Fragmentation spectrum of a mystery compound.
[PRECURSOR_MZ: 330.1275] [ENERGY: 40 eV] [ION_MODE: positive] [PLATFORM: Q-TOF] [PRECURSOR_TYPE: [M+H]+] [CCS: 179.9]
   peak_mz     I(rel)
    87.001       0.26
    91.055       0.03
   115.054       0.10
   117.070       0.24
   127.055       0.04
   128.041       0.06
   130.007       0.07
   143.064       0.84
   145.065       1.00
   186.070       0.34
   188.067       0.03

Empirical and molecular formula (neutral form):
C17H19N3O2S
Any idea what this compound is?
N-[1-(1-benzofuran-2-yl)ethyl]-4-tert-butyl-1,2,3-thiadiazole-5-carboxamide
Resolved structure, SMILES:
CC(NC(=O)c1snnc1C(C)(C)C)c1cc2ccccc2o1
